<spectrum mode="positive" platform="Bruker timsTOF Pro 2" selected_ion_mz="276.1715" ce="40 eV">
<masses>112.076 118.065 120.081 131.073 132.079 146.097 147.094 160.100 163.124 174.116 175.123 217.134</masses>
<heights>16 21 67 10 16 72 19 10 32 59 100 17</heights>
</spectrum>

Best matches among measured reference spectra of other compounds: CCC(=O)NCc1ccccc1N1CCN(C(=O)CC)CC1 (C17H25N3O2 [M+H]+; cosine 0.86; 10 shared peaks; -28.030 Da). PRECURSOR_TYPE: [M+H]+. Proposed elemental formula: C15H21N3O2. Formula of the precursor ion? C15H22N3O2+. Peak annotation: 175.123 C11H15N2+, 174.116 C11H14N2+, 163.124 C10H15N2+, 146.097 C10H12N+, 120.081 C8H10N+. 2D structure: CC(=O)NCc1ccccc1N1CCN(C(C)=O)CC1.
